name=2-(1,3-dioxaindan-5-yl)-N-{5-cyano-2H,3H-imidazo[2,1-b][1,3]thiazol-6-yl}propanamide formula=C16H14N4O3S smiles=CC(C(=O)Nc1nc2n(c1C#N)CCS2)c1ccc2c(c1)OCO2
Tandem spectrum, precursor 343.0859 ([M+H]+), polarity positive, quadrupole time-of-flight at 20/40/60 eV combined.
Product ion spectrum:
**strong, above 30% of base peak** 149.0600 [C9H9O2+],167.0389 [C6H7N4S+],343.0861 [C16H15N4O3S+]
**medium, 5-30%** 91.0546 [C7H7+],119.0499 [C8H7O+]
**weak, below 5%** 108.0582,121.0650 [C8H9O+],136.0397,139.0074 [C4H3N4S+]
CCS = 258.4
